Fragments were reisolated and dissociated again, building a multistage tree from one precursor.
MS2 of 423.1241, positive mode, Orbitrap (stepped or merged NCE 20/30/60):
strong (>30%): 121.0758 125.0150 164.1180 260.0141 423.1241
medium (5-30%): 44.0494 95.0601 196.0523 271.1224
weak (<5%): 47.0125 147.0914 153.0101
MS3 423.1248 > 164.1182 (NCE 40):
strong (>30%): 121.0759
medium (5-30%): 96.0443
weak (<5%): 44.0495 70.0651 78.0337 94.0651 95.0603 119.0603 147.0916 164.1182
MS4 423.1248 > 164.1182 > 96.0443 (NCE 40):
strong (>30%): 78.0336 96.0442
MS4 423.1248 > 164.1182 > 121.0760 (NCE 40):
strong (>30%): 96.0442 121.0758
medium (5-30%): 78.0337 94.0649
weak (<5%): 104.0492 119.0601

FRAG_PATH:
C19H24ClN4O3S+ -(C10H10ClNO3S)-> C9H14N3+ -(C2H5N)-> C7H9N2+
1. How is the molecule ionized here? [M+H]+
2. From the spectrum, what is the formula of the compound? C19H23ClN4O3S
3. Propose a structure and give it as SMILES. O=C(Cc1ccccc1Cl)NCCS(=O)(=O)N1CCN(c2ccccn2)CC1
